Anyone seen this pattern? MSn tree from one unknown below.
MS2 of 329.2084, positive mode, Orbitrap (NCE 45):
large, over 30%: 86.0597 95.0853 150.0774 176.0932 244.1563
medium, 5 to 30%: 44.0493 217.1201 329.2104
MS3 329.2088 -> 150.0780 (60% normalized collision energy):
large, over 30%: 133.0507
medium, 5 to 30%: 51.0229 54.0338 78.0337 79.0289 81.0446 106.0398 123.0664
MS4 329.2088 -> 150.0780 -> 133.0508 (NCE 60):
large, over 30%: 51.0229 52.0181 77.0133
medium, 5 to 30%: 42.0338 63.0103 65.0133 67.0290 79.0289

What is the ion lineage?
C17H25N6O+ -(C11H17NO)-> C6H8N5+ -(H3N)-> C6H5N4+
Q: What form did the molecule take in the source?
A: [M+H]+
Q: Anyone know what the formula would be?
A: C17H24N6O
Q: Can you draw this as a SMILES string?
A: CC(=O)N1CCN(c2ncnc3c2cnn3C)CC12CCCCC2
